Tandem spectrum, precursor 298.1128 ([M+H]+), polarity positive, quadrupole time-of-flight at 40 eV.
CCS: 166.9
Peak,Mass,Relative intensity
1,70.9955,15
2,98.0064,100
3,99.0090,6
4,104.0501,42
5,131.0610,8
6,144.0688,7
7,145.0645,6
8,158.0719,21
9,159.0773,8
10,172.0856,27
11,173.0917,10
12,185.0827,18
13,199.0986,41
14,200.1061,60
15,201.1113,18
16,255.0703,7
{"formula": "C15H15N5S", "fragments": "200.1061 C11H12N4+, 199.0986 C11H11N4+, 98.0064 C4H4NS+", "groups": "tertiary amine; benzene ring; thiazole", "smiles": "c1ccc(-c2nnc3n2CCN(Cc2cscn2)C3)cc1"}
